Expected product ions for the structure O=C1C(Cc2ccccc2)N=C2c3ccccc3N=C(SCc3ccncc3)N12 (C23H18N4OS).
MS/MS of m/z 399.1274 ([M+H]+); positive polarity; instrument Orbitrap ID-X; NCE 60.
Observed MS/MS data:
mass	Int.
65.0385	9
91.0541	100
92.0493	22
93.0572	10
103.0541	25
120.0806	5
124.0214	14
131.0490	29
142.0525	5
146.0712	5
161.0168	10
177.0355	19
185.0583	5
202.0433	20
230.0384	6
246.1025	7
247.0977	18
248.1181	4
275.0929	19
278.0747	7
